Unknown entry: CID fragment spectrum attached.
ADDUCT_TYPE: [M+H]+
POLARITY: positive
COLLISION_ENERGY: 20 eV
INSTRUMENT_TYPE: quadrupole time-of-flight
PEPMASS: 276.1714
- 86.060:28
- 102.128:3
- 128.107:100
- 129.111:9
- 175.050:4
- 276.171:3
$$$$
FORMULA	C15H21N3O2
SMILES	CCCN(CCC)C(=O)NCc1noc2ccccc12
